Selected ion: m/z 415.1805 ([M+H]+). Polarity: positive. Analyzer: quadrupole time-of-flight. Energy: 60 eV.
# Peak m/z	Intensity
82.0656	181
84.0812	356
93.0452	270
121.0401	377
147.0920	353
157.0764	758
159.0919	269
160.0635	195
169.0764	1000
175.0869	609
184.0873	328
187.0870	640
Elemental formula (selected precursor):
C21H27N4O3S+
What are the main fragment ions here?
187.0870 C11H11N2O+; 184.0873 C11H10N3+; 175.0869 C10H11N2O+; 169.0764 C11H9N2+; 157.0764 C10H9N2+; 147.0920 C9H11N2+; 121.0401 C6H5N2O+; 84.0812 C5H10N+
What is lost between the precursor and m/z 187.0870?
C10H16N2O2S
Deduce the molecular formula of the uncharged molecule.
C21H26N4O3S
Equivalents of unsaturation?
11
Structure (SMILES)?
CCS(=O)(=O)N1CCC(Nc2ncccc2C(=O)N2CCc3ccccc32)CC1
